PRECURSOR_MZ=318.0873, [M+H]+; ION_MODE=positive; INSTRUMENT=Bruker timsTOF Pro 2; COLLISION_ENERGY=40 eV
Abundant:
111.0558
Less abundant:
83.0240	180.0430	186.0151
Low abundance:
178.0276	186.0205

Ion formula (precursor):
C13H12F4N3O2+
Assigned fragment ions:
180.0430 C7H6F4N+, 111.0558 C5H7N2O+, 83.0240 C3H3N2O+
Calculated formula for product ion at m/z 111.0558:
C5H7N2O+
Based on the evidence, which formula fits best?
C13H11F4N3O2
Rings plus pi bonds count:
8
Substructures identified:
amide; nitrile; benzene ring; trifluoromethyl; aryl fluoride
Output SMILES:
CN(CCC#N)C(=O)C(=O)Nc1cc(C(F)(F)F)ccc1F
